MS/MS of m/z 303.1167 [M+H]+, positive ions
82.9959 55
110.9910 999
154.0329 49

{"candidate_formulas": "C24H14 (-0.4 ppm), C16H18N2O2S (+1.7 ppm), C10H21Cl2FN4O (+5.9 ppm), C12H18N2O7 (-6.5 ppm); 49 CHNOPSFCl formulas within 10 ppm", "formula": "C16H18N2O2S", "smiles": "COc1ccc(C2CNCCN2C(=O)c2cccs2)cc1", "instrument": "Bruker timsTOF Pro 2", "collision_energy": "60 eV", "ccs": "171.8"}
